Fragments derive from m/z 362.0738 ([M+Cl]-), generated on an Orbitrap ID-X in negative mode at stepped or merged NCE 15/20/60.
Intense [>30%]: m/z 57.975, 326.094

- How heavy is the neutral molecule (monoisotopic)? 327.1041
- Possible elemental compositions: C17H17N3O2S (+0.8 ppm), C15H19FNO4P (+2.5 ppm), C14H15F6NO (-4.2 ppm), C15H22NO3PS (-4.3 ppm); 28 CHNOPSFCl formulas within 5 ppm
- Which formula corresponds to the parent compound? C17H17N3O2S
- RDBE: 11
- Which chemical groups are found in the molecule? amide, benzene ring, furan
- Top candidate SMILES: CC1=C(C(=O)Nc2ccccc2)C(c2ccc(C)o2)NC(=S)N1
